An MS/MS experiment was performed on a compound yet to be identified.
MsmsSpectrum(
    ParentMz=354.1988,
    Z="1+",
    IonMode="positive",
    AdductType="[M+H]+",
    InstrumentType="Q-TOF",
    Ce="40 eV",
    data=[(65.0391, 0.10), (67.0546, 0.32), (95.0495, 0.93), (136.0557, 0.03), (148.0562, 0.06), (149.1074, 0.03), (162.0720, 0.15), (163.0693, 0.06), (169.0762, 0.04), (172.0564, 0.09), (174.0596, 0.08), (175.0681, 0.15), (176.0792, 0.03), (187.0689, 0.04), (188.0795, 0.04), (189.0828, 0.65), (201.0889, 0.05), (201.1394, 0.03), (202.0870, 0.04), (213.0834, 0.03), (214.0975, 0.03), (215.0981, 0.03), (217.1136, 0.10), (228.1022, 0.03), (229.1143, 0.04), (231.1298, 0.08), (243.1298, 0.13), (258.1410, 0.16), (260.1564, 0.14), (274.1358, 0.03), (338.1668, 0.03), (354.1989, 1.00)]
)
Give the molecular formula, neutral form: C21H24FN3O. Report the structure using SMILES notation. CC(C)C#CC(=O)N1Cc2cnn(-c3ccc(F)cc3)c2CC(C)(C)C1. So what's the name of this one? 1-[1-(4-fluorophenyl)-7,7-dimethyl-1H,4H,5H,6H,7H,8H-pyrazolo[4,3-c]azepin-5-yl]-4-methylpent-2-yn-1-one.
